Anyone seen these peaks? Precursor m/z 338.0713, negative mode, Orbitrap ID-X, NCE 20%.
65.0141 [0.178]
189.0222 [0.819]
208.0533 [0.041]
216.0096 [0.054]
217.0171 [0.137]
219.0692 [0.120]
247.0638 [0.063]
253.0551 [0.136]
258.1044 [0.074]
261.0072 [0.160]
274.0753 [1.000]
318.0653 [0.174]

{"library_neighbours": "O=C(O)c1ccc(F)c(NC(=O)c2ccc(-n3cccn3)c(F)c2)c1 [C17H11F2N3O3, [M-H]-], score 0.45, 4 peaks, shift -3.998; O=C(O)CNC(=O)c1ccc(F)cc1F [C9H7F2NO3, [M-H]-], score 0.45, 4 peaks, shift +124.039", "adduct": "[M-H]-", "formula": "C15H15ClFN3O3", "fragments": "318.0653 C15H13ClN3O3-; 274.0753 C14H13ClN3O-; 65.0141 C3HN2-", "smiles": "CCCN(Cc1c(F)cccc1Cl)C(=O)c1cc(C(=O)O)[nH]n1"}
